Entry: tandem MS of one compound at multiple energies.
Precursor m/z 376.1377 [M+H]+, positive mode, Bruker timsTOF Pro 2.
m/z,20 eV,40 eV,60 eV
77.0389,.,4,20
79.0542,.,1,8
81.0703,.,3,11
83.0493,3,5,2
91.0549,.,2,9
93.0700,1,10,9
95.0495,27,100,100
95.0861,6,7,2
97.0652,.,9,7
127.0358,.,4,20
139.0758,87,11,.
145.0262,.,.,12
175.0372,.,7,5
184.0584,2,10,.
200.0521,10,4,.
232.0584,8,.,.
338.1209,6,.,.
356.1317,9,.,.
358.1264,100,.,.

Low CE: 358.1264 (C17H19F3NO4+) most intense. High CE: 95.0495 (C6H7O+) most intense.
Assigned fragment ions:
358.1264 C17H19F3NO4+, 145.0262 C7H4F3+, 139.0758 C8H11O2+, 127.0358 C7H5F2+, 95.0495 C6H7O+, 93.0700 C7H9+, 81.0703 C6H9+, 77.0389 C6H5+
What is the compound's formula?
C17H20F3NO5
Resolved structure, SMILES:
O=C(COc1ccccc1C(F)(F)F)NCC(C(=O)O)C1CCOCC1
